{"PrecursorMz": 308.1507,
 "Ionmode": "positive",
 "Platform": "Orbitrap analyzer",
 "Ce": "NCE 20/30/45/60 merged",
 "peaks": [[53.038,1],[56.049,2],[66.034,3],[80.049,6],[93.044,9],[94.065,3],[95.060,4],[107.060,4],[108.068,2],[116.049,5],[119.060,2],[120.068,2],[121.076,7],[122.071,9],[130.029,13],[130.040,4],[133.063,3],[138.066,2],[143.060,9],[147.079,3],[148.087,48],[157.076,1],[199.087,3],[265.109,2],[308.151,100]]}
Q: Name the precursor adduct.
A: [M+H]+
Q: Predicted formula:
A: C17H17N5O
Q: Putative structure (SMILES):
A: Cc1ccc(N2CC(N(C)C(=O)c3ccc(C#N)cc3)C2)nn1
